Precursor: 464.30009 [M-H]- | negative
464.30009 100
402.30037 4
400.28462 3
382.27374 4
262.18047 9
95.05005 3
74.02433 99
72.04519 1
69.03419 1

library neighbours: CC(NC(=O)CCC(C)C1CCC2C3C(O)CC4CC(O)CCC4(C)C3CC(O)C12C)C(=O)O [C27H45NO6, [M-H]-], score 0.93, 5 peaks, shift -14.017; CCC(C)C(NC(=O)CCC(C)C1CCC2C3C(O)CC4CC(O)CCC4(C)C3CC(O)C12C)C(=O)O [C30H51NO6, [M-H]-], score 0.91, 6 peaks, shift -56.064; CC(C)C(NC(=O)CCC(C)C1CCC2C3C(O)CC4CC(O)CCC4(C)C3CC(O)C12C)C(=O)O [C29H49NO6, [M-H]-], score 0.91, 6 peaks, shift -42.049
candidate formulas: C19H40FN7O5 (-0.3 ppm), C24H42F3NO4 (+1.7 ppm), C26H43NO6 (-3.6 ppm), C24H46Cl2FN3 (+4.5 ppm); 20 CHNOPSFCl formulas within 5 ppm
formula: C26H43NO6
class: Steroids and steroid derivatives / Bile acids, alcohols and derivatives
np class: Terpenoids > Steroids > Cholane steroids
smiles: CC(CCC(=O)NCC(=O)O)C1CCC2C3C(O)CC4CC(O)CCC4(C)C3CC(O)C12C
name: Glycocholic acid
reported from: Homo sapiens
instrument: Orbitrap ID-X, MSn scans merged into one pseudo-MS2
collision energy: merged NCE 20/40/60
